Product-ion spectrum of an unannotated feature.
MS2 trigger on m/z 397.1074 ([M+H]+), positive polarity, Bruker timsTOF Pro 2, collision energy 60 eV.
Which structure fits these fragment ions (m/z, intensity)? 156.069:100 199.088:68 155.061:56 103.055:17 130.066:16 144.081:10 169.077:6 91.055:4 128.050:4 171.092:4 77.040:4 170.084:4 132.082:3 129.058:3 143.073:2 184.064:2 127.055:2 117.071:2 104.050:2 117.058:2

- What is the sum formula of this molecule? C20H17ClN4O3
- Best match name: N-(6-chloro-3-oxo-3,4-dihydro-2H-1,4-benzoxazin-7-yl)-5-methyl-1-(4-methylphenyl)-1H-pyrazole-3-carboxamide
- Compound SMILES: c1cc(-n2nc(C(=O)Nc3cc4c(cc3Cl)NC(=O)CO4)cc2C)ccc1C
